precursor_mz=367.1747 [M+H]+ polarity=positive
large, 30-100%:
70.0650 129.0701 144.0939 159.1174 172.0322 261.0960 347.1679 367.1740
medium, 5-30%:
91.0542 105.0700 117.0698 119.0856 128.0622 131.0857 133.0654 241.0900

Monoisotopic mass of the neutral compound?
366.1667
Candidate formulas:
C13H27N4O6P (+1.6 ppm), C18H21F3N4O (+1.9 ppm), C10H25F3N6O3S (+3.6 ppm), C16H27FO8 (-4.3 ppm); 70 CHNOPSFCl formulas within 10 ppm
Molecular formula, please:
C18H21F3N4O
Which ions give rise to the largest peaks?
347.1679 C18H21F2N4O+; 261.0960 C10H12F3N4O+; 172.0322 C6H4F2N3O+; 131.0857 C10H11+; 129.0701 C10H9+; 119.0856 C9H11+; 105.0700 C8H9+; 70.0650 C4H8N+
Which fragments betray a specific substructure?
91.0542 = benzyl/tropylium; 70.0650 = pyrrolinium (proline/pyrrolidine immonium)
Candidate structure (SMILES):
c1(NC(=O)N2CCCC2c2cccc(C)c2C)cn(C)nc1C(F)(F)F
MS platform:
Bruker timsTOF Pro 2
Which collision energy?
stepped 20/40/60 eV
Collision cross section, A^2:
181.5
